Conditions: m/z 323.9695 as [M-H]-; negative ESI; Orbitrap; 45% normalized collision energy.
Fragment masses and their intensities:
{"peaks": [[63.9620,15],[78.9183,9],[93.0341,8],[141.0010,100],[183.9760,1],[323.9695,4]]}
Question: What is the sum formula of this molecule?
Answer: C13H12BrNO2S
Question: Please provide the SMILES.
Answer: Cc1cc(Br)ccc1NS(=O)(=O)c1ccccc1
